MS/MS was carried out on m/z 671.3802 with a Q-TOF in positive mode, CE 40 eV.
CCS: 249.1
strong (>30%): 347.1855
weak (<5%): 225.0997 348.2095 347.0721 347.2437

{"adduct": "[2M+Na]+", "formula": "C19H24N4O", "smiles": "CCCn1c(C(=O)NC(C)c2cn(C)nc2C)cc2ccccc21"}
